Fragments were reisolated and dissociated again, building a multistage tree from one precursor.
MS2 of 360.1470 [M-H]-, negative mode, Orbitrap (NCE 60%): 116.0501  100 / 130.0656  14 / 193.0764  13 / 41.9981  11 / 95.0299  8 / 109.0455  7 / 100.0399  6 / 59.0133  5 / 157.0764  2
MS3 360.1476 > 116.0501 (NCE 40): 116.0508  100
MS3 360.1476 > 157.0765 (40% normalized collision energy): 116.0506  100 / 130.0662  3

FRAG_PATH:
C17H19FN5O3- -(C7H10FN3O3)-> C10H9N2-
formula: C17H20FN5O3
smiles: C1C(O)CC(C(=O)Nc2nnn(Cc3ccccc3F)c2C)N1C(C)=O
